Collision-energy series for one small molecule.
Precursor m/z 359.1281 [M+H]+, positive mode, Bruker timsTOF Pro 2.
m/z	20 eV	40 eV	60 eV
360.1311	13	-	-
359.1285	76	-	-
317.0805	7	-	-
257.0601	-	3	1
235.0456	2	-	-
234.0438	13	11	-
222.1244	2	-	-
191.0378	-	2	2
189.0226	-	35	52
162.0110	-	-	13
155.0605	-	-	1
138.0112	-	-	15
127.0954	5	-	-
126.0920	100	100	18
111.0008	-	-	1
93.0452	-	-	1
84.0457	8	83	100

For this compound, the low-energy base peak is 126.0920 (C7H12NO+) and the high-energy base peak is 84.0457 (C4H6NO+).
Fragment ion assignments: 234.0438 C11H9ClN3O+, 189.0226 C10H6ClN2+, 126.0920 C7H12NO+, 84.0457 C4H6NO+
Provide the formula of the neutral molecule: C18H19ClN4O2
Translate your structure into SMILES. CC(C)N1CC(NC(=O)c2ccnc(-c3ccc(Cl)cc3)n2)CC1=O
